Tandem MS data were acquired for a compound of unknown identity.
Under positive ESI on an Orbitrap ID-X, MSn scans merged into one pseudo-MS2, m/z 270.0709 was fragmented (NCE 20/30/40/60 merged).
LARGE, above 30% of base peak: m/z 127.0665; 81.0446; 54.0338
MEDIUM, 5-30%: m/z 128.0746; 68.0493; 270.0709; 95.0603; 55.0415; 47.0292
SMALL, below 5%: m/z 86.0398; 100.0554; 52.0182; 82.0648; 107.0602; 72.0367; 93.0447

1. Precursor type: [M+H]+
2. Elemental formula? C11H12FN3O2S
3. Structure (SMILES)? O=S(=O)(Cc1cnn(CCF)c1)c1ccccn1
